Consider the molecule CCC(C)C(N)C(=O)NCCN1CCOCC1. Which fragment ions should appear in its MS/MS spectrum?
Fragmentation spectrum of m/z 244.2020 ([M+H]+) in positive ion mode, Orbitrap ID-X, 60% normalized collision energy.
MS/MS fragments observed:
n                   m/z (Th)            Relative intensity  assignment
===============================================================================
1                   41.0385             3                   C3H5+
2                   44.0493             26                  C2H6N+
3                   69.0695             37                  C5H9+
4                   70.0648             3                   C4H8N+
5                   72.0440             69                  C3H6NO+
6                   86.0960             100                 C5H12N+
7                   114.0911            29                  C6H12NO+
